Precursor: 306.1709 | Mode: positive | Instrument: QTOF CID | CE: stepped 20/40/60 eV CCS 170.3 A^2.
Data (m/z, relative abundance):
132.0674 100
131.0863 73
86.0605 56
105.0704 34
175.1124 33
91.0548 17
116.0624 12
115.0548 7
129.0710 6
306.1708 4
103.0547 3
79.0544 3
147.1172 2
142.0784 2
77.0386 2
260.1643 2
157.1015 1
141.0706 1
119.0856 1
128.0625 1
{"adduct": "[M+H]+", "formula": "C17H23NO4", "smiles": "Cc1ccc(CCCCC(=O)N2CCOCC2C(=O)O)cc1"}
